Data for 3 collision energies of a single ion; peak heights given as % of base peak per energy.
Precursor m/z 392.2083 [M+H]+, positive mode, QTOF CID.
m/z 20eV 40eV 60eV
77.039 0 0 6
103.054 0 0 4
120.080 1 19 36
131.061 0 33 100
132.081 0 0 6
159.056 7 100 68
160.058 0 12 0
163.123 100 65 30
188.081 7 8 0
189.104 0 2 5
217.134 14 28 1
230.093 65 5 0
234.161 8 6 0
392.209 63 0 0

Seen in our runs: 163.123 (C10H15N2+) tops the low-energy scan, 131.061 (C8H7N2+) tops the high-energy scan.
Formula	C22H25N5O2
Smiles	c12cc(CC(=O)NCCC(=O)N3CCN(c4ccccc4)CC3)ccc1cn[nH]2
